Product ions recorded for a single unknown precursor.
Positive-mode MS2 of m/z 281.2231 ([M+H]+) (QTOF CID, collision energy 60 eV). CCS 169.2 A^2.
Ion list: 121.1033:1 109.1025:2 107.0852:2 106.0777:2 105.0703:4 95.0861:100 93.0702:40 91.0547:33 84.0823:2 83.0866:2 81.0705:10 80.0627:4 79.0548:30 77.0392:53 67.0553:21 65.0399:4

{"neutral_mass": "280.2151", "precursor_ion": "C16H29N2O2+", "fragments": "95.0861 C7H11+; 93.0702 C7H9+; 77.0392 C6H5+", "formula": "C16H28N2O2", "rdbe": "4", "groups": "urea, prenyl", "smiles": "CC(C)=CCCNC(=O)NC1CCCC12CCOCC2"}
